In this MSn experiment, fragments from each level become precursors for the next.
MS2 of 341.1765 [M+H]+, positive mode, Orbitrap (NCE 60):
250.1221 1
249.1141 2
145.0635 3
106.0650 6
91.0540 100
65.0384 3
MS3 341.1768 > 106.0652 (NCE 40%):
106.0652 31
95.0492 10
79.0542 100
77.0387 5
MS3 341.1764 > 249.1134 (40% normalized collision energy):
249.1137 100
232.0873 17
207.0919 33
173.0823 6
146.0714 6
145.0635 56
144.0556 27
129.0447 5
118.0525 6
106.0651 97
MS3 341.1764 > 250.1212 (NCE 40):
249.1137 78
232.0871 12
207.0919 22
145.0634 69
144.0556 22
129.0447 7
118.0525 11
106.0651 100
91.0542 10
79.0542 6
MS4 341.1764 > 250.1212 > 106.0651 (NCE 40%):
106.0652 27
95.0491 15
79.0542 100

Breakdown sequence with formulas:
C22H21N4+ -(C15H13N3)-> C7H8N+
C22H21N4+ -(C7H8)-> C15H13N4+
C22H21N4+ -(C7H7)-> C15H14N4+ -(C8H6N3)-> C7H8N+
Proposed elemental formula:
C22H20N4
Compound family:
Benzodiazines
Q: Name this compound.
DBeQ
Enter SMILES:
c1ccc(CNc2nc(NCc3ccccc3)c3ccccc3n2)cc1
